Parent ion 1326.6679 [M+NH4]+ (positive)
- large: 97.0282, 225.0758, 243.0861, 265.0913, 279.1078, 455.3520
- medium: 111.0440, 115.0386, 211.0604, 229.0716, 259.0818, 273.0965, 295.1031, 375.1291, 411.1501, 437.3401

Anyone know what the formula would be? C62H100O29. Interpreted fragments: 411.1501 C16H27O12+, 279.1078 C11H19O8+, 265.0913 C10H17O8+, 115.0386 C5H7O3+, 97.0282 C5H5O2+. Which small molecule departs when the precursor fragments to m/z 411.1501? C46H77NO17. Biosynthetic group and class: Terpenoids; Triterpenoids. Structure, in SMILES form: OC1COC(OC2C(O)COC(OC3C(C)OC(OC4C(OC(=O)C56CCC(C)(C)CC5C5=CCC7C8(C)CCC(OC9OC(COC%10OCC(O)C(O)C%10O)C(O)C(O)C9O)C(C)(C)C8CCC7(C)C5(C)CC6O)OCC(O)C4O)C(O)C3O)C2O)C(O)C1O. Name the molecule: Astersaponin F. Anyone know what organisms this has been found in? Aster tataricus. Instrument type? Orbitrap ID-X. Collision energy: stepped or merged NCE 15/20/60.
